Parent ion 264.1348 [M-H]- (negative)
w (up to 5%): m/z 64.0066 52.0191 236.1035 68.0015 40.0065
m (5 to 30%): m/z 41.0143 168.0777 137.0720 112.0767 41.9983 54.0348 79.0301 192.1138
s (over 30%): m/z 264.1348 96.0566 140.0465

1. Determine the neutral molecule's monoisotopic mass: 265.1426
2. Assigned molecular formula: C13H19N3O3
3. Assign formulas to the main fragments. 168.0777 C7H10N3O2-; 140.0465 C5H6N3O2-; 137.0720 C7H9N2O-; 112.0767 C6H10NO-; 96.0566 C4H6N3-
4. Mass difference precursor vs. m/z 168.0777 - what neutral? C6H8O
5. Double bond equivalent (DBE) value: 6
6. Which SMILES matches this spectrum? C(=O)(Nc1n[nH]c(C(=O)OCC)c1C)C(C)C1CC1
7. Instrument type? Orbitrap ID-X, MSn scans merged into one pseudo-MS2
8. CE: NCE 20/30/40/45/60 merged
